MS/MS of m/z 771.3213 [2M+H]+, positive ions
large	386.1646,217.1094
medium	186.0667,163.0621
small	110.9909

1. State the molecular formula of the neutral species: C19H23N5O2S
2. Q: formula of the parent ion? C38H47N10O4S2+
3. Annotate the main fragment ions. 386.1646 C19H24N5O2S+; 217.1094 C11H13N4O+; 186.0667 C10H8N3O+; 163.0621 C7H7N4O+; 110.9909 C5H3OS+
4. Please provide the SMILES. c1csc(C(=O)N(CCC)C2CCN(c3ncnc4onc(C)c34)CC2)c1
5. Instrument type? Bruker timsTOF Pro 2
6. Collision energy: stepped 20/40/60 eV
7. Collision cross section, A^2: 279.7
